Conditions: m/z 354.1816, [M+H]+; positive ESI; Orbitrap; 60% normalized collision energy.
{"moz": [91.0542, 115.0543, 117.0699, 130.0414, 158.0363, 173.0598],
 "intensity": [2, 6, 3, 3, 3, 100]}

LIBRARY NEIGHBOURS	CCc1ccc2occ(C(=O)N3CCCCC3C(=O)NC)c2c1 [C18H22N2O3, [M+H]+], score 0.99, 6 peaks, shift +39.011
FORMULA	C20H23N3O3
FRAGMENTS	173.0598 C11H9O2+; 117.0699 C9H9+; 115.0543 C9H7+
SMILES	CCc1ccc2occ(C(=O)N3CCCCC3c3noc(CC)n3)c2c1
